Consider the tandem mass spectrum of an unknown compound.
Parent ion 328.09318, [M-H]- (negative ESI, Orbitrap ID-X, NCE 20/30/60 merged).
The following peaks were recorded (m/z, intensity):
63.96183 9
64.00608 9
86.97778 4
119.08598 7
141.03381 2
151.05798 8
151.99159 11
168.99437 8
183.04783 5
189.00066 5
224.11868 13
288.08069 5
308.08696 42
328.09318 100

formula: C14H17F2N3O2S
groups: aniline nitrogen, sulfonamide, benzene ring, pyrazole
smiles: Cc1cc(C)c(S(=O)(=O)Nc2c(C(F)F)n[nH]c2C)c(C)c1
